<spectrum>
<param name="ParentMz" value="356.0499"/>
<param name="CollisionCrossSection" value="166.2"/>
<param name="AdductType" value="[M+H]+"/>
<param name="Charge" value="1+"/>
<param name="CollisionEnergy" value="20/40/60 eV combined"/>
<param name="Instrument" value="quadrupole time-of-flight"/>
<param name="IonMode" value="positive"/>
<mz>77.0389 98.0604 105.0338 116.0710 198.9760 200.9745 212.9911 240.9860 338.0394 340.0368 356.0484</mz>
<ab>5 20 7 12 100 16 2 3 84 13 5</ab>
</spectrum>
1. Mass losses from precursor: H2O (water) to 338.0394
2. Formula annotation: C15H18BrNO4
3. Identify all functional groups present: carboxylic acid; amide; methoxy; benzene ring; aryl bromide
4. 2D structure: C(Cc1ccc(OC)c(Br)c1)C(=O)NCC1(C(=O)O)CC1
